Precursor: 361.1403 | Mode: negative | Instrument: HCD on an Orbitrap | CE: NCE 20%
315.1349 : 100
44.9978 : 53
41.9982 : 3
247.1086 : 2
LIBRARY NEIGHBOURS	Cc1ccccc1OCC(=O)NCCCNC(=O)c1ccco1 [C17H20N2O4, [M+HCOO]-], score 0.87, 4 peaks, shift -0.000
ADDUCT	[M+HCOO]-
CANDIDATE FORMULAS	C17H20N2O4 (-0.7 ppm), C10H20N8O2S (-2.8 ppm), C10H17FN8O3 (+4.2 ppm), C8H19F3N8S (+4.9 ppm); 23 CHNOPSFCl formulas within 5 ppm
FORMULA	C17H20N2O4
FRAGMENTS	315.1349 C17H19N2O4-
DIAGNOSTIC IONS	41.9982 = cyanate
SMILES	CCCOc1cccc(C(=O)NCCNC(=O)c2ccco2)c1
